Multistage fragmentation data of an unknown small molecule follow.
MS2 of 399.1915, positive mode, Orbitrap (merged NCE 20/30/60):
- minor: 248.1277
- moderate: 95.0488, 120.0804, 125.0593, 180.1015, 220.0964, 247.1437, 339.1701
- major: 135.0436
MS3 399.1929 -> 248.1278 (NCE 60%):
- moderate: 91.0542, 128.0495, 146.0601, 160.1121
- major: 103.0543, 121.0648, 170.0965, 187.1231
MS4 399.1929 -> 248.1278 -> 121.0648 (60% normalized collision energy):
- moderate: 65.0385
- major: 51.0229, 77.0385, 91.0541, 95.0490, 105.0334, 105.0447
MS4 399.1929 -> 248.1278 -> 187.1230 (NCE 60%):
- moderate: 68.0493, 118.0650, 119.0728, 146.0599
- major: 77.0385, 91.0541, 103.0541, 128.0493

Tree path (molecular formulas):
C22H27N2O5+ -(C8H9NO2)-> C14H18NO3+ -(C6H9NO2)-> C8H9O+
Q: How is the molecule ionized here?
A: [M+H]+
Q: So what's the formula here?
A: C22H26N2O5
Q: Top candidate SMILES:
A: COC(=O)C(Cc1ccccc1)NC(=O)CCCNC(=O)c1cccc(OC)c1
